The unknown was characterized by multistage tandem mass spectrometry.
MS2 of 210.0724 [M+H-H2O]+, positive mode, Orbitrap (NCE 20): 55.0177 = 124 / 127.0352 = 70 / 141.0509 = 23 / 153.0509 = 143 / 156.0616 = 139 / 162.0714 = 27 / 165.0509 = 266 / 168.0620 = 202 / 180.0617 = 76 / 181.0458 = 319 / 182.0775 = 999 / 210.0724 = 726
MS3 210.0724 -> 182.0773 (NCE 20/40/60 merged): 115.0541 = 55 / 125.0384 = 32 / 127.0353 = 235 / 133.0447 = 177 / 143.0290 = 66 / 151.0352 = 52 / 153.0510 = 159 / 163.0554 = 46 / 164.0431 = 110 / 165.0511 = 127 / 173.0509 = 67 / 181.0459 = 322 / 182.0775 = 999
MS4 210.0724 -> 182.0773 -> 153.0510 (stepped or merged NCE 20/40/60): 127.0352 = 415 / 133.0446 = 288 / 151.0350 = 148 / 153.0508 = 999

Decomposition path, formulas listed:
C11H10F2NO+ -(CO)-> C10H10F2N+ -(CH3N)-> C9H7F2+
Formula	C11H11F2NO2
Smiles	O=C(O)C1CNCC1c1ccc(F)cc1F
Name	(3S,4R)-4-(2,4-DIFLUOROPHENYL)PYRROLIDINE-3-CARBOXYLIC ACID
